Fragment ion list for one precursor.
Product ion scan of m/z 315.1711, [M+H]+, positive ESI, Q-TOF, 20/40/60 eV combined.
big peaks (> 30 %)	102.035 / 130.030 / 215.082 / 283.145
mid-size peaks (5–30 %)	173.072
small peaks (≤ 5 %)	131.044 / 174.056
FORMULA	C18H22N2O3
SMILES	C1COCC(C2CCCC2OC)N1C(=O)c1ccc(C#N)cc1
